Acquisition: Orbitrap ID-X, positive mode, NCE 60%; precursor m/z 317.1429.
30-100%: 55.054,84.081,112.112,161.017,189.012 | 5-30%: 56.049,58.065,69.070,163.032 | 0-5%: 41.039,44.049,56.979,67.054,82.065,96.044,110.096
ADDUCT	[M+H]+
FORMULA	C16H20N4OS
GROUPS	amide; tertiary amine; pyridine; piperidine; thiazole
SMILES	CCN1CCC(NC(=O)c2cnc(-c3ccccn3)s2)CC1
